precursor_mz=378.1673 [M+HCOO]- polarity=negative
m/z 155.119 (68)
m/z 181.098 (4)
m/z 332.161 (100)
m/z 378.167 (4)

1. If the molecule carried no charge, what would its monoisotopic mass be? 333.1689
2. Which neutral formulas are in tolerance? C17H29ClFNS (-0.7 ppm), C17H23N3O4 (+0.7 ppm), C15H25F2N3OS (+1.4 ppm), C18H24FN3S (+4.8 ppm), C13H19N9O2 (+8.8 ppm); 32 CHNOPSFCl formulas within 10 ppm
3. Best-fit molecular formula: C17H23N3O4
4. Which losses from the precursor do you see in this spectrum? CH2O2 (formic acid from the adduct) to 332.161
5. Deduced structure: CC(NC(=O)NCc1ccc2c(c1)OCO2)C(=O)NC1CCCC1
6. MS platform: Bruker timsTOF Pro 2
7. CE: 20 eV
8. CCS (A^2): 191.2
